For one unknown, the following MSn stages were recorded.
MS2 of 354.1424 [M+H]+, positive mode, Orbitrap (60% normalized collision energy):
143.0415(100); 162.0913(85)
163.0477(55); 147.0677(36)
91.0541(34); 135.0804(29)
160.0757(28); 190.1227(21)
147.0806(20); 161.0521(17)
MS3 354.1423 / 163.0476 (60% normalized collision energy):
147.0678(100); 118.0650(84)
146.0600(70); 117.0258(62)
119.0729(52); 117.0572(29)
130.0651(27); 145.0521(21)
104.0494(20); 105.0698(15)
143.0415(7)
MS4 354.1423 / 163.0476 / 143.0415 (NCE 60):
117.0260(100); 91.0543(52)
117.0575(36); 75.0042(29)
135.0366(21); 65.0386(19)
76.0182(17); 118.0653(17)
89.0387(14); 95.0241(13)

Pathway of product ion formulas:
C17H19F3N3O2+, minus C11H13NO2 gives C6H6F3N2+, minus FH gives C6H5F2N2+
Neutral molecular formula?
C17H18F3N3O2
Annotated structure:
COc1cccc2c1CN(C(=O)C(C)n1ccc(C(F)(F)F)n1)CC2
